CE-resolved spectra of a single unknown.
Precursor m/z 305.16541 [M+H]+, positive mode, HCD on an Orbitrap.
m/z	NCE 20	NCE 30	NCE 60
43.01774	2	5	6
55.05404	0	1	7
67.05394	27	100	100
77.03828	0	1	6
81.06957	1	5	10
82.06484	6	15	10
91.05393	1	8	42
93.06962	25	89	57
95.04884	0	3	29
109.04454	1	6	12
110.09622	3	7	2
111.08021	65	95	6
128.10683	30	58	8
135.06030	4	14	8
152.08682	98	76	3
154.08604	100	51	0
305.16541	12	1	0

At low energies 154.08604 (C8H12NO2+) dominates the spectrum; 67.05394 (C5H7+) does so at high energies.
Write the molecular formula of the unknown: C17H21FN2O2. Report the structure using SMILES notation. C12CCC(CC1CO)N2C(=O)NC1CC1c1cccc(F)c1.
